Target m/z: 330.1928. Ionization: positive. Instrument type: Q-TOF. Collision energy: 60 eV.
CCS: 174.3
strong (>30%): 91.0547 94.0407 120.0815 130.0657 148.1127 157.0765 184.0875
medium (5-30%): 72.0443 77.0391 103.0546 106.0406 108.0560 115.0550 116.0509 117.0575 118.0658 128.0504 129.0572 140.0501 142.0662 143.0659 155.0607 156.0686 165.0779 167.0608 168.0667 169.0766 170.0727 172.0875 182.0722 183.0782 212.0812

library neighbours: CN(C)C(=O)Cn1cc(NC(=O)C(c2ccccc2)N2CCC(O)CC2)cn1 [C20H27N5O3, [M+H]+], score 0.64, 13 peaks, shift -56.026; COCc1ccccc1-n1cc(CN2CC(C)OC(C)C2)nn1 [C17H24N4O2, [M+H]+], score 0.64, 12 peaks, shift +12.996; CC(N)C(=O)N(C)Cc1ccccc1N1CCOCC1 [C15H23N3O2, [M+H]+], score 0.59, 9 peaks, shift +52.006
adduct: [M+H]+
formula: C17H23N5O2
smiles: C(C(=O)Nc1cnn(CC(=O)NC)c1)(c1ccccc1)N(C)CC
